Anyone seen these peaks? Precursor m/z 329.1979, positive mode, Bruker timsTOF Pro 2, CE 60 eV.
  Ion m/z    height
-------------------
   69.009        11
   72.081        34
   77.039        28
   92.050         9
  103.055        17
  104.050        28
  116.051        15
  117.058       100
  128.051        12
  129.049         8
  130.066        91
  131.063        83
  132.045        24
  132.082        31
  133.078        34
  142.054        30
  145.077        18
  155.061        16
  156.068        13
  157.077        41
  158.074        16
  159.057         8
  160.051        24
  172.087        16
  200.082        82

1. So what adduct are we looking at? [M+H]+
2. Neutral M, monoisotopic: 328.1899
3. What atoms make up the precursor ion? C18H25N4O2+
4. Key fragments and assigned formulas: 200.082 C11H10N3O+, 160.051 C8H6N3O+, 157.077 C10H9N2+, 142.054 C9H6N2+, 133.078 C8H9N2+, 104.050 C7H6N+, 77.039 C6H5+, 72.081 C4H10N+
5. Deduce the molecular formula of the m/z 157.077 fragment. C10H9N2+
6. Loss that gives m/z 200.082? C7H15NO
7. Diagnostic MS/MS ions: 77.039 = phenyl
8. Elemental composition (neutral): C18H24N4O2
9. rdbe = 9
10. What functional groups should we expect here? urea; benzene ring; morpholine; pyrazole
11. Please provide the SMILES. c1(NC(=O)N2CC(C)(C)OCC2C)cc(C)n(-c2ccccc2)n1
12. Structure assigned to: (5S)-2,2,5-trimethyl-N-(5-methyl-1-phenyl-1H-pyrazol-3-yl)morpholine-4-carboxamide
